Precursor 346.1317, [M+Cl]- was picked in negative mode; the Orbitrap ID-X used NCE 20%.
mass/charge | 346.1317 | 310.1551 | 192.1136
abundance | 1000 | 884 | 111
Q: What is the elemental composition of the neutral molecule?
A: C18H21N3O2
Q: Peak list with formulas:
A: 310.1551 C18H20N3O2-, 192.1136 C10H14N3O-
Q: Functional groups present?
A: amide, benzene ring, pyridine
Q: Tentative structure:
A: c1(C)ccc(C(=O)NCCCNC(=O)Cc2ccccc2)cn1
